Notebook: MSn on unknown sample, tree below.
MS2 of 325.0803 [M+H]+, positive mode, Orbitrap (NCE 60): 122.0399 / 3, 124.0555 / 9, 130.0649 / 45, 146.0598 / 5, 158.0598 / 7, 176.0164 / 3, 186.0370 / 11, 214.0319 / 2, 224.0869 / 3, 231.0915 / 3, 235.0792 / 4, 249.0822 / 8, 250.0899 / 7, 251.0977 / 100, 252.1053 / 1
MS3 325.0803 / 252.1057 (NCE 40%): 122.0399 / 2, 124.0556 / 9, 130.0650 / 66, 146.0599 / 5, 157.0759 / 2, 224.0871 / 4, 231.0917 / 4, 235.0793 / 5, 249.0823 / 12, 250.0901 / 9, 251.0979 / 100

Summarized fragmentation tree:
C18H14FN2OS+, minus C2HOS gives C16H13FN2+
{"formula": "C18H13FN2OS", "smiles": "O=C1CSC(c2ccc3ccccc3n2)N1c1ccc(F)cc1", "name": "3-(4-fluorophenyl)-2-(2-quinolinyl)-1,3-thiazolidin-4-one"}
